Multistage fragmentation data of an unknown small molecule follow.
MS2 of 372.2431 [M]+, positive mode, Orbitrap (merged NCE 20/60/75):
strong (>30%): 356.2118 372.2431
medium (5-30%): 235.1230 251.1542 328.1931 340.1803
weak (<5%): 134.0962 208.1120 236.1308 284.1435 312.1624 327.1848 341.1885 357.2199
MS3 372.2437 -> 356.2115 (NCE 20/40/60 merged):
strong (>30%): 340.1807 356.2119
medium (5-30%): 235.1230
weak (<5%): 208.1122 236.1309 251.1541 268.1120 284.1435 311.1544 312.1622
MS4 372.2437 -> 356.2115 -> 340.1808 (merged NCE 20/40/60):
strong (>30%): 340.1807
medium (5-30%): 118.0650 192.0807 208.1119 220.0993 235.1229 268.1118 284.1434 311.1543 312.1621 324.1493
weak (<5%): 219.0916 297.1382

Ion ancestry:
C25H30N3+ -(CH4)-> C24H26N3+ -(CH4)-> C23H22N3+
Formula: C25H30N3+
Class: Benzene and substituted derivatives / Diphenylmethanes
Smiles: CN(C)c1ccc(C(=C2C=CC(=[N+](C)C)C=C2)c2ccc(N(C)C)cc2)cc1
Name: Gentian violet cation
